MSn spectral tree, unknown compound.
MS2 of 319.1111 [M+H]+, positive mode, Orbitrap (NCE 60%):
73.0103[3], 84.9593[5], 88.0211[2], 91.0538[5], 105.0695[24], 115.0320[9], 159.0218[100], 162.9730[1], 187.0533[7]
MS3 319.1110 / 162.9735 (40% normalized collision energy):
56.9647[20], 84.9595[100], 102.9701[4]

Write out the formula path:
C16H19N2O3S+, minus C9H18NO gives C7HNO2S+
- Assigned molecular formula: C16H18N2O3S
- What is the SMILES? CCOC(=O)c1sc(NC(=O)CCc2ccccc2)nc1C
